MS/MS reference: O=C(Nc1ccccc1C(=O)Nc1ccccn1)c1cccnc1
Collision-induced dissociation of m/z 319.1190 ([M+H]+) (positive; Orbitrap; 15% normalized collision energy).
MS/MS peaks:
[95.060,100] C5H7N2+, [225.066,91] C13H9N2O2+, [301.108,19] C18H13N4O+, [319.119,12] C18H15N4O2+
